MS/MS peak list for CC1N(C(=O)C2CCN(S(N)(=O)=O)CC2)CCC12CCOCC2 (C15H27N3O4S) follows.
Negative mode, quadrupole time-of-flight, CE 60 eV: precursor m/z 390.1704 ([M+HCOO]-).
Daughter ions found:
m/z	I (%)
78.9738	100
79.9815	21
178.1233	10
200.0862	9
210.1536	8
247.1805	10
265.1926	17
344.1629	54
Ion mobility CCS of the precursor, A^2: 187.7
